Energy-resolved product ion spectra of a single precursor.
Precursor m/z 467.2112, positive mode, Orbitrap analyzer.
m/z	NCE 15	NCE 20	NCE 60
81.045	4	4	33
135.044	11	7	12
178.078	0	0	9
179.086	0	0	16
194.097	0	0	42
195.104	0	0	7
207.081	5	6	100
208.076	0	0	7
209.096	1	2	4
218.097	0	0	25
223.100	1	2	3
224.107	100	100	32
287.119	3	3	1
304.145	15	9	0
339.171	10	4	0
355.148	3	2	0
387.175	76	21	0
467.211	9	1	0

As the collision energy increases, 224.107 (C15H14NO+) gives way to 207.081 (C15H11O+) as the dominant ion.
{"adduct": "[M+H]+", "fragments": "387.175 C21H27N2O3S+; 339.171 C20H23N2O3+; 304.145 C19H18N3O+; 224.107 C15H14NO+; 218.097 C16H12N+; 207.081 C15H11O+; 194.097 C14H12N+; 179.086 C14H11+", "formula": "C25H30N4O3S", "class": "Organic acids and derivatives > Carboxylic acids and derivatives > Amino acids, peptides, and analogues", "smiles": "c1ccc(-c2cc(CNCc3cnc[nH]3)ccc2C(=O)NC(CCSC)C(=O)OC)c(C)c1"}
